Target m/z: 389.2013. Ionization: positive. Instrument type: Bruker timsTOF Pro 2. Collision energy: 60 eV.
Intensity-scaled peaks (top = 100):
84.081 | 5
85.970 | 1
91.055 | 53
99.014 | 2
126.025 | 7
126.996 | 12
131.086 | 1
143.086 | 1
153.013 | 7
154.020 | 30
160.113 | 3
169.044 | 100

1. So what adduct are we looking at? [M+H]+
2. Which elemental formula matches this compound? C20H28N4O2S
3. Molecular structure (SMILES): CC(C)c1cnc(NC(=O)N(C)CC2(O)CCN(Cc3ccccc3)C2)s1
